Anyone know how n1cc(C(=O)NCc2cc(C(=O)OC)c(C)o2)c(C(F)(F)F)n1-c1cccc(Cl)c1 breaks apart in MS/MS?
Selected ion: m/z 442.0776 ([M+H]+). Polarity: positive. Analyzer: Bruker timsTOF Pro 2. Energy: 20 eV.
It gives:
Major (>30%): 153.055
Moderate (5-30%): 121.029	273.005
Minor (<5%): 290.031	302.031
